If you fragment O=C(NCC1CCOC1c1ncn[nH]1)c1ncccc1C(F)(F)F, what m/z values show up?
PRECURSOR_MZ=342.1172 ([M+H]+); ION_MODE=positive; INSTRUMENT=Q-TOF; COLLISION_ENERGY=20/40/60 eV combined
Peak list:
122.072 42
140.082 41
146.021 92
152.082 32
174.016 38
203.043 28
342.118 100
